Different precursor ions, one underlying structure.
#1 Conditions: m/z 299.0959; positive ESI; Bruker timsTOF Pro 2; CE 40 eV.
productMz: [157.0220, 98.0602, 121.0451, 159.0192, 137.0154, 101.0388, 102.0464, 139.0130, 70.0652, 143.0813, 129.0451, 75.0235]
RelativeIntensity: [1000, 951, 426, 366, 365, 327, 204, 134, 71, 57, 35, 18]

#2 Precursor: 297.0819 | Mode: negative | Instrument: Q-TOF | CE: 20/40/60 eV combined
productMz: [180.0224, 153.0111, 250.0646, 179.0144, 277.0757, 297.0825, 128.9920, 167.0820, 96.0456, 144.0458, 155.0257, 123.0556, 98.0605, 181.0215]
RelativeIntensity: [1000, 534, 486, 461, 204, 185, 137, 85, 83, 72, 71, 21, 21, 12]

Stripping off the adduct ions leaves 298.0886 from 299.0959 as [M+H]+, 298.0892 from 297.0819 as [M-H]-.
Question: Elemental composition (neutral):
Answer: C14H16ClFN2O2
Question: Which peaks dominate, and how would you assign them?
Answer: from the [M-H]- precursor, 277.0757 C14H14ClN2O2-, 250.0646 C13H13ClNO2-, 180.0224 C9H7ClNO-, 167.0820 C8H11N2O2-, 128.9920 C6H3ClF-
Question: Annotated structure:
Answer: CC(NC(=O)C1CCCC(=O)N1)c1cccc(Cl)c1F
